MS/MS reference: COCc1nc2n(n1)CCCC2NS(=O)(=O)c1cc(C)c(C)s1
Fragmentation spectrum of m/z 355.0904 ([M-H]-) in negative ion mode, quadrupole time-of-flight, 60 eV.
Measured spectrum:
strong [30-100%]: 77.9660 80.0258 111.0283 112.0525. medium [5-30%]: 82.0409 190.0000. weak [0-5%]: 63.9627.
CCS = 183.5
